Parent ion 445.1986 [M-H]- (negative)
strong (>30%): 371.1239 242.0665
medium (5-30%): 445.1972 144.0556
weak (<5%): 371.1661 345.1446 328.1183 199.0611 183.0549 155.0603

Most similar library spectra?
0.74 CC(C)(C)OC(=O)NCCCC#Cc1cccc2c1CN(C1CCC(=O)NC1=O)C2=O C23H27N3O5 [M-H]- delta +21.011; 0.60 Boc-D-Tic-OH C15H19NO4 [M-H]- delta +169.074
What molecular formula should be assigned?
C24H26N6O3
SMILES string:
CC(C)(C)OC(=O)NC(Cc1c[nH]c2ccccc12)C(=O)NNc1ncnc2ccccc12
MS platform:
Orbitrap ID-X
Energy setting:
20% (normalized)
